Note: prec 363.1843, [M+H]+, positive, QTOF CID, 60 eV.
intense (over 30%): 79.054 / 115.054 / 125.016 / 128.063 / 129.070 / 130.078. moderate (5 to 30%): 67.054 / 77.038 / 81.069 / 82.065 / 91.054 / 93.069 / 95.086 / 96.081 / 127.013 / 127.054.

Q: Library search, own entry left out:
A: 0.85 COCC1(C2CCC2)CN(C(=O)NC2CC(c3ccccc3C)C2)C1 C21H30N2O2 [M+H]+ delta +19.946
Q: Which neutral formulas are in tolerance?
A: C20H27ClN2O2 (+2.5 ppm), C11H26N10S2 (-3.6 ppm), C25H27Cl (-8.6 ppm); 62 CHNOPSFCl formulas within 10 ppm
Q: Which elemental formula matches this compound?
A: C20H27ClN2O2
Q: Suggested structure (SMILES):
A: COCC1(C2CCC2)CN(C(=O)NC2CC(c3cccc(Cl)c3)C2)C1
